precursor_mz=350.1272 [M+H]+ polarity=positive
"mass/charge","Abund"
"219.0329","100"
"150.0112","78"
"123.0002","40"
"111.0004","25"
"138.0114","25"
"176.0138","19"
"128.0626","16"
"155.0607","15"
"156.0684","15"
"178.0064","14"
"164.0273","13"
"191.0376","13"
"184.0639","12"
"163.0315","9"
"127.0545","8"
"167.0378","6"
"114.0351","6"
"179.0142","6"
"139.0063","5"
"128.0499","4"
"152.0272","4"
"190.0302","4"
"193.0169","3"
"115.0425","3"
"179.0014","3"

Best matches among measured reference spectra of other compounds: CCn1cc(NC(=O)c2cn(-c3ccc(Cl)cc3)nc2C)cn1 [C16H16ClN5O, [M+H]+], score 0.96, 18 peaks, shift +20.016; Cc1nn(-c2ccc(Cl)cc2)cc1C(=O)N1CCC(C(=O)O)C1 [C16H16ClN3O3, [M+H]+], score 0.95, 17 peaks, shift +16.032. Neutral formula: C17H20ClN3O3. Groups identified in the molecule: amide, alcohol, benzene ring, pyrrolidine, pyrazole, aryl chloride. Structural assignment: Cc1nn(-c2ccc(Cl)cc2)cc1C(=O)N1CC(CO)CC1CO. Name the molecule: {1-[1-(4-chlorophenyl)-3-methyl-1H-pyrazole-4-carbonyl]-5-(hydroxymethyl)pyrrolidin-3-yl}methanol. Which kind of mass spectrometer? Bruker timsTOF Pro 2. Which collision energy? 60 eV. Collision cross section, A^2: 188.3.
